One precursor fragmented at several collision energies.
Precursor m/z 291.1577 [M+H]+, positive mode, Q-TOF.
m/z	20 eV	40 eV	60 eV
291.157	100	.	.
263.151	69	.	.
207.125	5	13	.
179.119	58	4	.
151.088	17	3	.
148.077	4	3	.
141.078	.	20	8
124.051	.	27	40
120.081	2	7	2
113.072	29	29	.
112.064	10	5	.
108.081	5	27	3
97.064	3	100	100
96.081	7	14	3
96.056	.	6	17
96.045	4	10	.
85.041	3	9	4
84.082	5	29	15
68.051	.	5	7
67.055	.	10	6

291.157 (C13H19N6O2+) is most intense at low collision energy but is overtaken by 97.064 (C6H9O+) at high collision energy.
{"fragments": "207.125 C10H15N4O+, 151.088 C8H11N2O+, 141.078 C5H9N4O+, 124.051 C5H6N3O+, 113.072 C5H9N2O+, 108.081 C7H10N+, 97.064 C6H9O+, 96.081 C6H10N+", "formula": "C13H18N6O2", "smiles": "Cn1nncc1CC(=O)NC1CCCC1Oc1cn[nH]c1", "name": "2-(1-methyl-1H-1,2,3-triazol-5-yl)-N-[(1S,2R)-2-(1H-pyrazol-4-yloxy)cyclopentyl]acetamide"}
